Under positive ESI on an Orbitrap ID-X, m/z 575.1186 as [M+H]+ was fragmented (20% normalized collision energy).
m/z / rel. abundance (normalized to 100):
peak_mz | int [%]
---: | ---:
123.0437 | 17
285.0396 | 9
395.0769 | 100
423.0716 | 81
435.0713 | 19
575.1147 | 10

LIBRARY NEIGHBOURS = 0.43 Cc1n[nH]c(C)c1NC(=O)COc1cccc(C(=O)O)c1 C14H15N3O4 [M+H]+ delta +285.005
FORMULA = C30H22O12
FRAGMENTS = 435.0713 C23H15O9+, 423.0716 C22H15O9+, 395.0769 C21H15O8+, 285.0396 C15H9O6+, 123.0437 C7H7O2+
RDBE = 20
CLASS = Phenylpropanoids and polyketides / 2-arylbenzofuran flavonoids
SMILES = O=C1Oc2cc(O)c3c(c2C12c1c(O)cc(O)cc1OC2c1ccc(O)c(O)c1)OC(c1ccc(O)c(O)c1)C(O)C3
MAIN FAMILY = Pinaceae
